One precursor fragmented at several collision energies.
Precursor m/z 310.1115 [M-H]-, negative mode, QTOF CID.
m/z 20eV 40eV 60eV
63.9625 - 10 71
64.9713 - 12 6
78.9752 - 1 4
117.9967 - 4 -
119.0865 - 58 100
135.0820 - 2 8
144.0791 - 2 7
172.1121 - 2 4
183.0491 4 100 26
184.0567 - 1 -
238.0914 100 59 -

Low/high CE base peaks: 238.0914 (C12H16NO2S-) / 119.0865 (C9H11-).
{"fragments": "238.0914 C12H16NO2S-, 183.0491 C9H11O2S-, 119.0865 C9H11-, 64.9713 HO2S-, 63.9625 O2S-", "formula": "C15H21NO4S", "name": "3-(N-cyclopropyl-2,4,6-trimethylbenzenesulfonamido)propanoic acid", "smiles": "Cc1cc(C)c(S(=O)(=O)N(CCC(=O)O)C2CC2)c(C)c1"}
